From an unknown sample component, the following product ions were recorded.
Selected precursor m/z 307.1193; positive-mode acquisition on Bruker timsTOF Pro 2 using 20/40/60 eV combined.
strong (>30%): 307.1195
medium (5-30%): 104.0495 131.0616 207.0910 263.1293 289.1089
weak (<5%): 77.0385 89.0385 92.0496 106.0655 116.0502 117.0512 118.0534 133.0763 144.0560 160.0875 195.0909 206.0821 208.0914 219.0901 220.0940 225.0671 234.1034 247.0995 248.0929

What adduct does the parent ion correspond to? [M+H]+. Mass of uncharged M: 306.1117. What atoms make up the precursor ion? C17H15N4O2+. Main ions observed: 289.1089 C17H13N4O+, 263.1293 C16H15N4+, 92.0496 C6H6N+, 77.0385 C6H5+. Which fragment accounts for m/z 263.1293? C16H15N4+. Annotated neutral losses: H2O (water) to 289.1089; CO2 (carbon dioxide) to 263.1293. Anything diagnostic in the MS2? 77.0385 = phenyl. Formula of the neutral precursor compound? C17H14N4O2. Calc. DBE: 13. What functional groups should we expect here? carboxylic acid; benzene ring; pyrazole; pyrimidine. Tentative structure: Cn1nccc1C=Cc1nc(-c2ccccc2)ncc1C(=O)O.
